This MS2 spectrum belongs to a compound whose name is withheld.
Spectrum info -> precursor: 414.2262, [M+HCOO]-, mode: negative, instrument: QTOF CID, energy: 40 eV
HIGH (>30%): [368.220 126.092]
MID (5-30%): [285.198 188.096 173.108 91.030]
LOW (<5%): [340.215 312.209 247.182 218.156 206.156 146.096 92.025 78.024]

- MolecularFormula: C19H27N7O
- Which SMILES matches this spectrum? CC1(C(=O)NCC23CCCC2CN(c2ccc4nnnn4n2)C3)CCCC1
